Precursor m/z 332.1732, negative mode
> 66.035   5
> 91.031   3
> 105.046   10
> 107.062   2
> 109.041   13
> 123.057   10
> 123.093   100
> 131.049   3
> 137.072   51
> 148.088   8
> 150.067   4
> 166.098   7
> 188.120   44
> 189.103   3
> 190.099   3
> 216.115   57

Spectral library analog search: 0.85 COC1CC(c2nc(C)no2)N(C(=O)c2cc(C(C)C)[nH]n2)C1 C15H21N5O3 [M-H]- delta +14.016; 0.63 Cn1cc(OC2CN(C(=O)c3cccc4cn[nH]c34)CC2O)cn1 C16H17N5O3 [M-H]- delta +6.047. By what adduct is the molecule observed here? [M-H]-. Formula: C16H23N5O3. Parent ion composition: C16H22N5O3-. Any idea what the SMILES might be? COC1CC(c2nc(C)no2)N(C(=O)c2cc(CC(C)C)n[nH]2)C1. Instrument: Bruker timsTOF Pro 2. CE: 40 eV. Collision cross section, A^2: 189.3.
